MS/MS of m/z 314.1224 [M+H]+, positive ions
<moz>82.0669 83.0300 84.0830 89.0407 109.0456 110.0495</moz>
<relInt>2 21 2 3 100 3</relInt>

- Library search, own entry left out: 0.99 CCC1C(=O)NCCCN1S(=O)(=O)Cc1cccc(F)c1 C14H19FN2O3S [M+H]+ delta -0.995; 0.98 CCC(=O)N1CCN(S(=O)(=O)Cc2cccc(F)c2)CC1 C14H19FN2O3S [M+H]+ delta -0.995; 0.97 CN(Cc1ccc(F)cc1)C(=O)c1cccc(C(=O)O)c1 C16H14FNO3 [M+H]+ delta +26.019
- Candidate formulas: C9H20ClN5O5 (-0.6 ppm), C15H20FNO3S (+1.1 ppm), C16H13F2N5 (+3.9 ppm), C10H16ClN9O (-4.8 ppm), C13H20ClN5S (+7.4 ppm); 38 CHNOPSFCl formulas within 10 ppm
- What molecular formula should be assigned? C15H20FNO3S
- Predicted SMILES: C1CC(OCC=C)CCN1S(=O)(=O)Cc1cccc(F)c1
- MS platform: Bruker timsTOF Pro 2
- Collision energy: 60 eV
- CCS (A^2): 166.5
